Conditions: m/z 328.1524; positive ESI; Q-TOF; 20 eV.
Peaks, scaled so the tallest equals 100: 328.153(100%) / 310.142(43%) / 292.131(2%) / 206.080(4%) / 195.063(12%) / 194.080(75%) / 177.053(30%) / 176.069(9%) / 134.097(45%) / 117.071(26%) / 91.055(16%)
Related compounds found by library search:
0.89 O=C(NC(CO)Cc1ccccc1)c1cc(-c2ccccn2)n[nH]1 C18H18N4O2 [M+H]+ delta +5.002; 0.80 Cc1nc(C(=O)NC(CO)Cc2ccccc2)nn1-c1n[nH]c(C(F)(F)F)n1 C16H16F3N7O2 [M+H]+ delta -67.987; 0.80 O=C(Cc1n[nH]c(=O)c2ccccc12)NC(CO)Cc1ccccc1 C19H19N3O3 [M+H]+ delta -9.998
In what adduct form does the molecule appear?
[M+H]+
Candidate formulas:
C9H23Cl2N9 (-0.7 ppm), C12H26NO7P (+1.3 ppm), C15H17N7O2 (+2.3 ppm); 43 CHNOPSFCl formulas within 10 ppm
Candidate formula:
C15H17N7O2
Main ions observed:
310.142 C15H16N7O+, 194.080 C6H8N7O+, 134.097 C9H12N+
Determine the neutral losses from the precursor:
H2O (water) to 310.142
Structure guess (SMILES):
Cc1nc(C(=O)NC(CO)Cc2ccccc2)nn1-c1nnc[nH]1
